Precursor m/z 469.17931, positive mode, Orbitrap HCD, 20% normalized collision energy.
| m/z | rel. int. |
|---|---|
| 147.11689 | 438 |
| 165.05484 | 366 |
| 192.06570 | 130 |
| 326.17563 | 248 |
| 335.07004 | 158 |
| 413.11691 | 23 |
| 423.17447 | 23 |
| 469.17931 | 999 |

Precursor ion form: [M+H]+. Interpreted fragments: 326.17563 C20H24NO3+, 165.05484 C9H9O3+, 147.11689 C11H15+. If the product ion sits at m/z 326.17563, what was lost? C5H5NO2S. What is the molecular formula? C25H28N2O5S. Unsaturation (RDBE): 13. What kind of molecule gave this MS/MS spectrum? Benzene and substituted derivatives / Phenoxyacetic acid derivatives. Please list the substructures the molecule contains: carboxylic acid; sulfonamide; benzene ring; pyridine. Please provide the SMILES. CC(C)(C)c1ccc(CN(Cc2cccc(OCC(=O)O)c2)S(=O)(=O)c2cccnc2)cc1. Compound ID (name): Evatanepag.
